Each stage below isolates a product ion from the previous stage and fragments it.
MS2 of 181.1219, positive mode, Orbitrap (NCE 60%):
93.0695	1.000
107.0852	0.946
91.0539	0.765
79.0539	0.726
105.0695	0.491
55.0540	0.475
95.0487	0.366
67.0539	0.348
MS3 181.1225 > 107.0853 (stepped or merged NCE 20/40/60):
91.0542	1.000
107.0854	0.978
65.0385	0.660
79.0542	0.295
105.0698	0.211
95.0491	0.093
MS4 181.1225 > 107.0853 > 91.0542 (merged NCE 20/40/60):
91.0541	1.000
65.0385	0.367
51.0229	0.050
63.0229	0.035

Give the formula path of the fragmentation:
C11H17O2+ -(C3H6O2)-> C8H11+ -(CH4)-> C7H7+
By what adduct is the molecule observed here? [M+H]+
Molecular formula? C11H16O2
Identify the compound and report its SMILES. CC1(C)CCCC2(C)OC(=O)C=C12
Chemical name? Dihydroactinidiolide
Which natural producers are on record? Nicotiana tabacum, Vitis vinifera, Centipeda minima, among others
